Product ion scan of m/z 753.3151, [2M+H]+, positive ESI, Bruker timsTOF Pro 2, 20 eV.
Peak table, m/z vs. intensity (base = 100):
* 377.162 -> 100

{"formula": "C21H20N4O3"}
